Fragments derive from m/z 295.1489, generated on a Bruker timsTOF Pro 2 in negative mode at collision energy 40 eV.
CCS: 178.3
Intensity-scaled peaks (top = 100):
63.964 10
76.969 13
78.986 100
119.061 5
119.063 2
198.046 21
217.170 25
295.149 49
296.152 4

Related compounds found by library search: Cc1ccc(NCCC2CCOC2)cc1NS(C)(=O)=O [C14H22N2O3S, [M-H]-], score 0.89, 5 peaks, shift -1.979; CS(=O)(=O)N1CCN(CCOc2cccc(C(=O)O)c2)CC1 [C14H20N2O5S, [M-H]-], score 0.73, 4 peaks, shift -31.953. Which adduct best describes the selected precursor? [M-H]-. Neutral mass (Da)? 296.1558. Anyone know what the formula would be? C15H24N2O2S. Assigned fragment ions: 217.170 C14H21N2-; 198.046 C8H10N2O2S-; 78.986 CH3O2S-; 76.969 CHO2S-; 63.964 O2S-. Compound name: N-[5-(cycloheptylamino)-2-methylphenyl]methanesulfonamide. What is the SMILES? CS(=O)(=O)Nc1cc(NC2CCCCCC2)ccc1C.
